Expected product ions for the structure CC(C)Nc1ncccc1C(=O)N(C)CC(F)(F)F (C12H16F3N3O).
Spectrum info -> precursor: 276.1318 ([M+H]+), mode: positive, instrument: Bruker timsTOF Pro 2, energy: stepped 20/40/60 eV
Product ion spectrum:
x = [66.034, 78.034, 93.045, 103.029, 104.050, 118.066, 121.040, 123.056, 144.068, 145.077, 163.087, 234.086, 276.133];
y = [3, 3, 72, 7, 5, 2, 100, 5, 2, 64, 97, 9, 60];
